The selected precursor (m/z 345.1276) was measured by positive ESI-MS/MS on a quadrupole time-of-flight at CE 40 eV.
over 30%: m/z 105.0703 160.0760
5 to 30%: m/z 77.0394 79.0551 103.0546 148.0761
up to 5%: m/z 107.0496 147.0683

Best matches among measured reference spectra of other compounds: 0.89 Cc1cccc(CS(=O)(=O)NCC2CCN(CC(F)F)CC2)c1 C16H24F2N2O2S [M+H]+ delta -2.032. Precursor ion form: [M+H]+. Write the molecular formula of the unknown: C18H20N2O3S. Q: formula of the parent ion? C18H21N2O3S+. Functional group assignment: sulfonamide, benzene ring. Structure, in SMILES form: Cc1cccc2oc(CCNS(=O)(=O)CCc3ccccc3)nc12.
